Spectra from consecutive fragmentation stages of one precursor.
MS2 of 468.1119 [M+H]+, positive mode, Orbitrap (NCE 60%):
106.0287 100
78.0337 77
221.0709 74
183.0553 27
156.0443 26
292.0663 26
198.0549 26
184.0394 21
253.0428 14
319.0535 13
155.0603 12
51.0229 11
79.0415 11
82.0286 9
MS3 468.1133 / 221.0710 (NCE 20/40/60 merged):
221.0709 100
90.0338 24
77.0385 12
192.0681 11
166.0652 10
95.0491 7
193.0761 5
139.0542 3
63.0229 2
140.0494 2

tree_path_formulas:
C25H18N5O3S+, minus C11H9N3O2S gives C14H9N2O+
{"formula": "C25H17N5O3S", "smiles": "O=C(NN=Cc1ccc(Sc2nc3ccccc3c(=O)n2-c2ccccc2)o1)c1ccncc1"}
